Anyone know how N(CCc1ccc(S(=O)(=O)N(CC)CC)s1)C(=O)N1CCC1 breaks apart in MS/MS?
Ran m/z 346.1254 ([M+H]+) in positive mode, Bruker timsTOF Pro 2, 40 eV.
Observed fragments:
**>30%** 84.044 [C4H6NO+] / 111.026 [C6H7S+] / 182.100
**5-30%** 72.081 [C4H10N+] / 92.050 / 93.057 / 97.011 [C5H5S+] / 109.011 [C6H5S+] / 113.071 [C5H9N2O+] / 124.022 [C6H6NS+] / 136.043 [C4H10NO2S+] / 152.017 [C7H6NOS+]
